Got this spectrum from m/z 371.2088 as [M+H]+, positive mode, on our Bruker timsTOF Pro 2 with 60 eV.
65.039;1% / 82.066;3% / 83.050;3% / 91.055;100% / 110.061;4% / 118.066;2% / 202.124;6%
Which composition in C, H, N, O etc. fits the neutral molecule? C20H26N4O3
Annotated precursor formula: C20H27N4O3+
Structural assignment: Cc1nc(C2CN(C(=O)C3CN(Cc4ccccc4)CC3C)CCO2)no1
So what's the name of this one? 4-[(3S,4S)-1-benzyl-4-methylpyrrolidine-3-carbonyl]-2-(5-methyl-1,2,4-oxadiazol-3-yl)morpholine
